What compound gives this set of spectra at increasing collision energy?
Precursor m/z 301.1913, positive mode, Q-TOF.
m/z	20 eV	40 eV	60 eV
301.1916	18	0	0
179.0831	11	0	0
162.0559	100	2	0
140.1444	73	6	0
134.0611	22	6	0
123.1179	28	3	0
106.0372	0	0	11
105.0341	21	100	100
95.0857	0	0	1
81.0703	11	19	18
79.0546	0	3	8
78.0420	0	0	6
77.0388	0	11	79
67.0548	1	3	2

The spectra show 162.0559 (C9H8NO2+) as the strongest signal at low energy, with 105.0341 (C7H5O+) taking its place at high energy.
ADDUCT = [M+H-H2O]+
FRAGMENTS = 179.0831 C9H11N2O2+; 162.0559 C9H8NO2+; 140.1444 C9H18N+; 134.0611 C8H8NO+; 123.1179 C9H15+; 105.0341 C7H5O+; 81.0703 C6H9+; 77.0388 C6H5+
FORMULA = C18H26N2O3
SMILES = CC(O)(CNC(=O)CNC(=O)c1ccccc1)C1CCCCC1
